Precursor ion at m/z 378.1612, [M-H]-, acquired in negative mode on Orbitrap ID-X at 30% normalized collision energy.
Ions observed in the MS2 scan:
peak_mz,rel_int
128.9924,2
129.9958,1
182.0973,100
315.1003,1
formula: C25H21N3O
name: Wnt-C59
smiles: Cc1cc(-c2ccc(CC(=O)Nc3ccc(-c4cccnc4)cc3)cc2)ccn1
